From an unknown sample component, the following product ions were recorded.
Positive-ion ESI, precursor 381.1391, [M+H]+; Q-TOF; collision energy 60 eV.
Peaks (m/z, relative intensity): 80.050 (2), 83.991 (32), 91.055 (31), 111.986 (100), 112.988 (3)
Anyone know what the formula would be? C20H20N4O2S. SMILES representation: O=C(c1ccsn1)N1CC2CCCC2(c2nc(Cc3ccccc3)no2)C1. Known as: 5-[(3aS,6aS)-2-(1,2-thiazole-3-carbonyl)-octahydrocyclopenta[c]pyrrol-3a-yl]-3-benzyl-1,2,4-oxadiazole.
